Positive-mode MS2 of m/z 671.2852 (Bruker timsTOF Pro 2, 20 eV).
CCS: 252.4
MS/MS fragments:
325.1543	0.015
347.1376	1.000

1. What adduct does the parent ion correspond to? [2M+Na]+
2. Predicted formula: C19H20N2O3
3. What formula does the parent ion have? C38H40N4NaO6+
4. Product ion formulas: 347.1376 C19H20N2NaO3+
